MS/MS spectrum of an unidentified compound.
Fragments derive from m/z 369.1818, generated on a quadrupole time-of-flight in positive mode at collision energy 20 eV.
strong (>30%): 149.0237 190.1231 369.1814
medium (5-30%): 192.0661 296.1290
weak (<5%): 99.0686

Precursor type [M+H]+; M(neutral) = 369.1818 - 1.0073 = 368.1745 Da.
67 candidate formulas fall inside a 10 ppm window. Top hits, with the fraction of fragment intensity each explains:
C18H25FN2O5 -0.6 ppm, 100%
C14H24N8O2S +0.6 ppm, 100%
C21H24N2O4 +2.5 ppm, 100%
Rather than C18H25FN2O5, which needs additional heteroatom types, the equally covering C21H24N2O4 is selected (+2.5 ppm, RDBE 11).
Sub-formulas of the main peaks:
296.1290 C18H18NO3+, loss of C3H7NO
192.0661 C10H10NO3+, loss of C11H15NO
190.1231 C12H16NO+, loss of C9H9NO3
149.0237 C8H5O3+, loss of C13H20N2O
Substructures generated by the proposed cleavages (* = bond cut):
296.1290 *C(CN(C)C(=O)c1ccc(C(=O)O)cc1)C(*)c1ccccc1
192.0661 *CN(C)C(=O)c1ccc(C(=O)O)cc1
190.1231 *CC1OCCN(C)C1c1ccccc1
149.0237 *C(=O)c1ccc(C(=O)O)cc1
Spectrum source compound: CN(CC1OCCN(C)C1c1ccccc1)C(=O)c1ccc(C(=O)O)cc1, C21H24N2O4.
Can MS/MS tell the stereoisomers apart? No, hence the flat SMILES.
